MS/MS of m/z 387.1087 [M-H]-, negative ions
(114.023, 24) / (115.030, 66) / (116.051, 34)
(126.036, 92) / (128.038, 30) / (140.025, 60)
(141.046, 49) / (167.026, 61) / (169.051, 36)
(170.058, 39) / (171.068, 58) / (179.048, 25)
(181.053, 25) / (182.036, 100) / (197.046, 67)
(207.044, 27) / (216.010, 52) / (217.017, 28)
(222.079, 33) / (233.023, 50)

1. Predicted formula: C16H17ClN8O2
2. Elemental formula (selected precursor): C16H16ClN8O2-
3. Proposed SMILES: Cc1nc(-c2ccc(NC(=O)c3cn(CC(=O)N(C)C)nn3)cc2Cl)n[nH]1
4. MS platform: Bruker timsTOF Pro 2
5. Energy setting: 60 eV
6. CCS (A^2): 203.4
